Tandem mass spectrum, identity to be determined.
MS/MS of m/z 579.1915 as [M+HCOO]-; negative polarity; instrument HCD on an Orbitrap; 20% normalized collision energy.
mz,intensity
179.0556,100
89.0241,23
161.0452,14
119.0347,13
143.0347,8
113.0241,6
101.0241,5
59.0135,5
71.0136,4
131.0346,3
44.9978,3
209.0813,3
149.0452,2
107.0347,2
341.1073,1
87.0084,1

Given [M+HCOO]-, one obtains M = 579.1915 - 44.9982 = 534.1933 Da.
Considering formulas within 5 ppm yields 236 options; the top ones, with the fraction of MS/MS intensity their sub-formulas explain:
C16H31FN6O13 0.0 ppm, 100%
C20H26N10O8 -0.4 ppm, 100%
C23H34O14 -2.9 ppm, 100%
Rather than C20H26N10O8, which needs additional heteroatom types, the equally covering C23H34O14 is selected (-2.9 ppm, RDBE 7).
The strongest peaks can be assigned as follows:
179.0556 C6H11O6-, loss of C18H24O10
161.0452 C6H9O5-, loss of C18H26O11
143.0347 C6H7O4-, loss of C18H28O12
119.0347 C4H7O4-, loss of C20H28O12
113.0241 C5H5O3-, loss of C19H30O13; hexuronic-acid or hexose ring fragment
101.0241 C4H5O3-, loss of C20H30O13
89.0241 C3H5O3-, loss of C21H30O13
It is Isosyringinoside, C23H34O14; SMILES string COc1cc(C=CCOC2OC(CO)C(O)C(O)C2O)cc(OC)c1OC1OC(CO)C(O)C(O)C1O.
Class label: Organooxygen compounds / Carbohydrates and carbohydrate conjugates
